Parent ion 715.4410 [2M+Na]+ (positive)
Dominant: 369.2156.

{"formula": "C20H30N2O3", "fragments": "369.2156 C20H30N2NaO3+", "instrument": "Bruker timsTOF Pro 2", "collision_energy": "40 eV", "ccs": "284.6"}
